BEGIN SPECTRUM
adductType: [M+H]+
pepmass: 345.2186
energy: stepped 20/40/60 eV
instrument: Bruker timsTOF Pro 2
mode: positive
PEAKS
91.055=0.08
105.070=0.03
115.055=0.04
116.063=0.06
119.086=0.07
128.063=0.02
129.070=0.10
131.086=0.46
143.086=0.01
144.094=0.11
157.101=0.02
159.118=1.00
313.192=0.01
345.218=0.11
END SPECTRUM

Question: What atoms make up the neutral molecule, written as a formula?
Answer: C20H28N2O3
Question: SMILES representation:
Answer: COC(=O)N1CCCN(C(=O)C2(c3cc(C)cc(C)c3)CCC2)CC1
